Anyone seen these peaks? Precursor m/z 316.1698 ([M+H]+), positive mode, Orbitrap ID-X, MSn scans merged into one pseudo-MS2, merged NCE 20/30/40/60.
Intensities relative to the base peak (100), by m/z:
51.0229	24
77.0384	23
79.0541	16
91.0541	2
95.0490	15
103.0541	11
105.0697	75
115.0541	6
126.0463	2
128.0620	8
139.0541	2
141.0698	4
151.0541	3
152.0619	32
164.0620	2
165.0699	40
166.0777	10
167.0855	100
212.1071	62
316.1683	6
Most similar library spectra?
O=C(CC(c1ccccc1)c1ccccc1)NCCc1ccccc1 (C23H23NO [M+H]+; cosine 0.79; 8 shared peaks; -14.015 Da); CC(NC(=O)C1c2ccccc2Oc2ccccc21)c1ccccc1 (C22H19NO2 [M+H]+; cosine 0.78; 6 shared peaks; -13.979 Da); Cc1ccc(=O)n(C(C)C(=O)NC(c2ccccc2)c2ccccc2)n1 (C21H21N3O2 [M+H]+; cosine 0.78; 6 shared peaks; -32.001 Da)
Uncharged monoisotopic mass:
315.1623
Possible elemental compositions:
C22H21NO (+0.7 ppm), C11H26FN3O4S (-0.9 ppm), C12H19F2N7O (+1.9 ppm), C19H22FNO2 (-3.0 ppm), C13H27ClFNO4 (+4.0 ppm); 14 CHNOPSFCl formulas within 5 ppm
Top-ranked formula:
C22H21NO
Candidate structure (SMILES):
CC(NC(=O)Cc1ccc(-c2ccccc2)cc1)c1ccccc1
